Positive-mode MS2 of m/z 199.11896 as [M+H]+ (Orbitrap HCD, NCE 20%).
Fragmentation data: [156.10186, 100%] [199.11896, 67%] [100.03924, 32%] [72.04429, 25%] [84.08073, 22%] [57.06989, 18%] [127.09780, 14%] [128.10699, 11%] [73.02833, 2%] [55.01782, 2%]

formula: C8H14N4O2
fragments: 127.09780 C5H11N4+, 57.06989 C4H9+
groups: carboxylic acid
smiles: CC(C(=O)O)n1nnnc1C(C)(C)C
